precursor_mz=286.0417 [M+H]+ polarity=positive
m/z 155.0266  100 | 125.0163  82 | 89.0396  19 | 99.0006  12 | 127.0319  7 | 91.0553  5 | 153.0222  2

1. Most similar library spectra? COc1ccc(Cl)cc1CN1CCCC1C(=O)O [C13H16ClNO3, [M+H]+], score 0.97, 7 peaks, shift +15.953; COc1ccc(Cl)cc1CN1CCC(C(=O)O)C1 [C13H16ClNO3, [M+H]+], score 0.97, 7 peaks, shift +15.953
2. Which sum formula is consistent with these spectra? C11H12ClN3O2S
3. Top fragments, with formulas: 91.0553 C7H7+, 89.0396 C7H5+
4. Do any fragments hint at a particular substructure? 91.0553 = benzyl/tropylium
5. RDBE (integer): 7
6. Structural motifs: methoxy; benzene ring; aryl chloride
7. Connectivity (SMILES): COc1ccc(Cl)cc1Cn1cnnc1S(C)=O
8. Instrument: Bruker timsTOF Pro 2
9. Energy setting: stepped 20/40/60 eV
10. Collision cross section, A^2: 163.9
